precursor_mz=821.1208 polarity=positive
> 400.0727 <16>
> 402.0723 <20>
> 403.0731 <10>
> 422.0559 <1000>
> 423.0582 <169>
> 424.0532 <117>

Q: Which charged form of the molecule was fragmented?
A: [2M+Na]+
Q: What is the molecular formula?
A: C16H18ClN3O5S
Q: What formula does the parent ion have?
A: C32H36Cl2N6NaO10S2+
Q: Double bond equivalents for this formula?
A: 9
Q: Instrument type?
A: Bruker timsTOF Pro 2
Q: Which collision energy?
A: stepped 20/40/60 eV
Q: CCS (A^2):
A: 271.1
